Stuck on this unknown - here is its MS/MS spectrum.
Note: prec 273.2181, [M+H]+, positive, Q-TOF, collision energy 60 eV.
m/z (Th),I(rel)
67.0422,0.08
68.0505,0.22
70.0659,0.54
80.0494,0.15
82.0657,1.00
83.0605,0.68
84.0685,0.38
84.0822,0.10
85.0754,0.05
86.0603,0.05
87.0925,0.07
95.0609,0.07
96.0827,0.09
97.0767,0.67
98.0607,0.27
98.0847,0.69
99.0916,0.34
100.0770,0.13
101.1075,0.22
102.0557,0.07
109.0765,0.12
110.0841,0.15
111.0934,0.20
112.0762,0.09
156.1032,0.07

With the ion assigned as [M+H]+, the free molecule has mass 273.2181 - 1.0073 = 272.2108.
Mass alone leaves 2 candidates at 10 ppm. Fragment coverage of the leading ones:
C14H28N2O3 +3.1 ppm, 95%
C12H25FN6 -6.1 ppm, 92%
Since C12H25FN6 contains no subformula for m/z 98.0607, and C14H28N2O3 yields C5H8NO+, the latter is preferred.
Record: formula C14H28N2O3; mass accuracy +3.1 ppm; RDBE 2; chosen by fragment support.
Proposed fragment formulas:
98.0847 C5H10N2+, loss of C9H19O3
97.0767 C5H9N2+, loss of C9H20O3
83.0605 C4H7N2+, loss of C10H22O3
82.0657 C5H8N+, loss of C9H21NO3
70.0659 C4H8N+, loss of C10H21NO3
In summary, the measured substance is CCOCC(=O)N1CCN(CC(O)C(C)(C)C)CC1, of composition C14H28N2O3.
Why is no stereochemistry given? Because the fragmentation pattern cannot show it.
